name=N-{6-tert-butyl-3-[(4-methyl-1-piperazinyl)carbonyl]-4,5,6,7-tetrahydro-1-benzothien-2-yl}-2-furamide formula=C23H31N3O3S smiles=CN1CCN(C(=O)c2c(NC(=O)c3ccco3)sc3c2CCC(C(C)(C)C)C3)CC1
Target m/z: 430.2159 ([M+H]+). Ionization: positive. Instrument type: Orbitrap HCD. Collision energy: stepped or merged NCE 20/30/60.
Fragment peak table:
58.0650 : 6.3 C3H8N+
95.0126 : 42.0 C5H3O2+
99.0915 : 2.0 C5H11N2+
101.1072 : 100.0 C5H13N2+
203.0813 : 3.1
209.0810 : 3.3
262.0897 : 7.2 C14H16NO2S+
330.1157 : 54.8 C18H20NO3S+
430.2159 : 8.6 C23H32N3O3S+
